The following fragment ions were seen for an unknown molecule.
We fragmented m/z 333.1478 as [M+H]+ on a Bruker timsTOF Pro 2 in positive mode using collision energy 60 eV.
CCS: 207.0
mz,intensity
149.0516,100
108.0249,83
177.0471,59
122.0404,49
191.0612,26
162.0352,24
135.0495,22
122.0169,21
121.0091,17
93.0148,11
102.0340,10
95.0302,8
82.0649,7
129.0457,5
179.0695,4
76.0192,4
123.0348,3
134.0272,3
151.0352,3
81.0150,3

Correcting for [M+H]+, the parent compound comes out at 333.1478 - 1.0073 = 332.1405 Da.
Formula: C15H17FN6O2, +2.5 ppm, RDBE 10 (one of 62 candidates at 10 ppm).
Annotated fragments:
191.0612 C10H8FN2O+, loss of C5H10N4O
177.0471 C9H6FN2O+, loss of C6H12N4O
162.0352 C9H5FNO+, loss of C6H13N5O
149.0516 C8H6FN2+, loss of C7H12N4O2
135.0495 C8H6FN+, loss of C7H12N5O2
122.0404 C7H5FN+, loss of C8H13N5O2
108.0249 C6H3FN+, loss of C9H15N5O2
Assigned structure Cc1nnnn1-c1ccc(C(=O)N2CC(=O)NCC2(C)C)c(F)c1; molecular formula C15H17FN6O2.
